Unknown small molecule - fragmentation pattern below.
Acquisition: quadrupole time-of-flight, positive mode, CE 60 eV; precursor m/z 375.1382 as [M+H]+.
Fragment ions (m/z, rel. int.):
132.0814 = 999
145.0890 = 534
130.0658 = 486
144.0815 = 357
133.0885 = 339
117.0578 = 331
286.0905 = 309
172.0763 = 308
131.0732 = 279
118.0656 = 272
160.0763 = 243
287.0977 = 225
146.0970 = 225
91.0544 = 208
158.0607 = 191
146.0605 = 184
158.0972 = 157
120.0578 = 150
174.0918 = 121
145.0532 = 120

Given [M+H]+, one obtains M = 375.1382 - 1.0073 = 374.1309 Da.
Formula: C19H22N2O4S, +2.4 ppm, RDBE 10 (one of 113 candidates at 10 ppm).
Which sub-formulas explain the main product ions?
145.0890 C10H11N+, loss of C9H12NO4S
144.0815 C10H10N+, loss of C9H13NO4S
132.0814 C9H10N+, loss of C10H13NO4S
130.0658 C9H8N+, loss of C10H15NO4S
117.0578 C8H7N+, loss of C11H16NO4S
Fragment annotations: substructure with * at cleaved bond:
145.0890 *CN1CCCc2c(*)cccc21
144.0815 *CN1CCCc2c(*)cccc21
132.0814 *c1cccc2c1CCCN2*
130.0658 *c1cccc2c1CCCN2*
Best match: 1-[2-(3-methanesulfonylphenoxy)ethyl]-1,2,3,4-tetrahydroquinoline-5-carboxamide (C19H22N2O4S), SMILES CS(=O)(=O)c1cccc(OCCN2CCCc3c(C(N)=O)cccc32)c1
